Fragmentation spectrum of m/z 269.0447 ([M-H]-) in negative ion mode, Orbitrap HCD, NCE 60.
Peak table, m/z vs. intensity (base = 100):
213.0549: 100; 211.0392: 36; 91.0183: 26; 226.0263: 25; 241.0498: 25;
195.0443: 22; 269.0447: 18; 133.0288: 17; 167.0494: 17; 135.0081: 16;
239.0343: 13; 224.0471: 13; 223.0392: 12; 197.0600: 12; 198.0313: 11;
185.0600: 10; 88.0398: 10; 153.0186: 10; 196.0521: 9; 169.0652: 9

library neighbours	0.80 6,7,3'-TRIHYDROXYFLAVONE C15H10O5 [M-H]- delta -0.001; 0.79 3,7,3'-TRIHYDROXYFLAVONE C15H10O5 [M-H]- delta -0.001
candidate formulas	C7H14N2O7S (-0.7 ppm), C9H19O3PS2 (+2.4 ppm), C15H10O5 (-3.1 ppm); 19 CHNOPSFCl formulas within 5 ppm
formula	C15H10O5
rdbe	11
class	Phenylpropanoids and polyketides / Isoflavonoids
name	3',4',7-Trihydroxyisoflavone
smiles	O=c1c(-c2ccc(O)c(O)c2)coc2cc(O)ccc12
reported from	Streptomyces avermitilis, Dalbergia odorifera, Streptomyces cavourensis, among others
